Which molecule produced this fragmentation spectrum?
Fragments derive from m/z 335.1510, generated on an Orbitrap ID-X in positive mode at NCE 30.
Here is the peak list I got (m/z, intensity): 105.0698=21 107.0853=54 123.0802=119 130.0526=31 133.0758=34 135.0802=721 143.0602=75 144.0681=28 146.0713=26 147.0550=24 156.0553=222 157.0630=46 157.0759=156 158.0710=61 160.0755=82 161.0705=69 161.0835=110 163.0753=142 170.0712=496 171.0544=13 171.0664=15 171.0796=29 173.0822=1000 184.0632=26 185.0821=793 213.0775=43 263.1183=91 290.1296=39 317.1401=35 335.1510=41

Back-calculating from [M+H]+, 335.1510 - 1.0073 yields a neutral mass of 334.1437 Da.
At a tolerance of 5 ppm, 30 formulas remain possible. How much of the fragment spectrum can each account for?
C16H19FN4O3 -1.2 ppm, 100%
C10H20FN8O2P +1.9 ppm, 78%
C19H18N4O2 +2.2 ppm, 100%
C14H19ClN8 +4.8 ppm, 93%
Coverage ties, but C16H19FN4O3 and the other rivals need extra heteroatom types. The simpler C19H18N4O2 is right (+2.2 ppm; RDBE 13).
Taking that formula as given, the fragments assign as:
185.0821 C10H9N4+, loss of C9H10O2
173.0822 C9H9N4+, loss of C10H10O2
157.0759 C10H9N2+, loss of C9H10N2O2
156.0553 C9H6N3+, loss of C10H13NO2
135.0802 C9H11O+, loss of C10H8N4O
Our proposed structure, Cc1cc(C)cc(OCC(=O)NN=Cc2cnc3ccccc3n2)c1, matches the formula C19H18N4O2.
Because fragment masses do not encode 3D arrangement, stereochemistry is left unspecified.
